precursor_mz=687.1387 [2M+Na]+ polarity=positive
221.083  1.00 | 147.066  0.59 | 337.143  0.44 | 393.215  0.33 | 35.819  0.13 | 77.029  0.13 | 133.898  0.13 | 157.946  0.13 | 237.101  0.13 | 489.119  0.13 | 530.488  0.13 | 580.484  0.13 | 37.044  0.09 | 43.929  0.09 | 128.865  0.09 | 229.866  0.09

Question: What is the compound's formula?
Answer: C15H13FN4O2S
Question: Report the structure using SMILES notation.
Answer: Cc1ccc(F)c(S(=O)(=O)Nc2cccnc2-n2cccn2)c1
Question: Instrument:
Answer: Bruker timsTOF Pro 2
Question: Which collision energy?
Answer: 60 eV
Question: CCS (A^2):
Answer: 233.6
